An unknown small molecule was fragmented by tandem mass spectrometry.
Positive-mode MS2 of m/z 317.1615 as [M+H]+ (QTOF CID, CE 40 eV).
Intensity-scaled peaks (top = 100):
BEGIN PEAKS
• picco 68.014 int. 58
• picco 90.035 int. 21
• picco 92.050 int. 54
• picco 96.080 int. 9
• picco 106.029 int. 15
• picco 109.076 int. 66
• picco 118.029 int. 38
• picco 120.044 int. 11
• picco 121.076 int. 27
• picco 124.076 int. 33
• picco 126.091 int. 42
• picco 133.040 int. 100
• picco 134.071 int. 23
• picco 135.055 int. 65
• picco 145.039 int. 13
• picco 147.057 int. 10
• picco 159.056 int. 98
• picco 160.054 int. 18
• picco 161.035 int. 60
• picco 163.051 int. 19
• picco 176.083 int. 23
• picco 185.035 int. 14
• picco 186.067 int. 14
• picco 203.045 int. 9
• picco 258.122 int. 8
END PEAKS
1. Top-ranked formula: C16H20N4O3
2. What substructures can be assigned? amide; urea; benzene ring
3. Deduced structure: CCC(C)c1cc(C(=O)Nc2cccc(NC(=O)NC)c2)on1
